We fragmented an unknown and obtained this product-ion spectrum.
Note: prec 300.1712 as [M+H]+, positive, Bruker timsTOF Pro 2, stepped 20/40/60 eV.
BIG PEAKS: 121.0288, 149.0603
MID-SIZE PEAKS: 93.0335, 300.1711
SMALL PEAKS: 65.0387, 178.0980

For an [M+H]+ ion, the uncharged species has mass 300.1712 - 1.0073 = 299.1639 Da.
Mass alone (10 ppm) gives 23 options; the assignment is C17H21N3O2, error +1.8 ppm, RDBE 9.
How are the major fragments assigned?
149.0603 C9H9O2+, loss of C8H13N3
121.0288 C7H5O2+, loss of C10H17N3
93.0335 C6H5O+, loss of C11H17N3O
65.0387 C5H5+, loss of C12H17N3O2
Each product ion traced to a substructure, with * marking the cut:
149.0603 *C(=O)c1ccc(OCC)cc1
121.0288 *Oc1ccc(C(*)=O)cc1
93.0335 *Oc1ccc(*)cc1
Output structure CCOc1ccc(C(=O)N2CCCC(c3ccn[nH]3)C2)cc1, formula C17H21N3O2.
